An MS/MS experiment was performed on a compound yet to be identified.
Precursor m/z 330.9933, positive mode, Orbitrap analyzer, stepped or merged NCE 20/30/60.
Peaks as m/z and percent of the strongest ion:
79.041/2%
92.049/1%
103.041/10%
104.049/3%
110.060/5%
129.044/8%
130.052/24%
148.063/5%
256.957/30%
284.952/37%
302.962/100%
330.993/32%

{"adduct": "[M+H]+", "neutral_mass": "329.9865", "precursor_ion": "C11H12IN2O2+", "fragments": "302.962 C9H8IN2O2+; 284.952 C9H6IN2O+; 256.957 C8H6IN2+", "neutral_losses": "C2H4 (ethylene) to 302.962; C2H6O (ethanol) to 284.952; C3H6O2 (C3H6O2 (methyl acetate or propionic acid)) to 256.957", "formula": "C11H11IN2O2", "rdbe": "7", "groups": "ester, pyridine, imidazole", "smiles": "CCOC(=O)c1nc2ccc(C)cn2c1I"}
